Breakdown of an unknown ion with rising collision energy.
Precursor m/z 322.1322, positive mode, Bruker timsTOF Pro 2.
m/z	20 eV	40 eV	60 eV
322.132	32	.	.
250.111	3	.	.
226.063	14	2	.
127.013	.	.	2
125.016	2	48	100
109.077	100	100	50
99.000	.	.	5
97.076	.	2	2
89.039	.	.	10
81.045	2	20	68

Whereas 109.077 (C6H9N2+) is the most intense fragment under gentle conditions, 125.016 (C7H6Cl+) prevails under harsh ones.
How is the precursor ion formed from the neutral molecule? [M+H]+. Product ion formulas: 226.063 C11H13ClNO2+, 125.016 C7H6Cl+, 109.077 C6H9N2+, 89.039 C7H5+, 81.045 C4H5N2+. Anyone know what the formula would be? C16H20ClN3O2. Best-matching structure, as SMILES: c1cccc(CN(CCC(=O)O)Cc2nccn2CC)c1Cl.
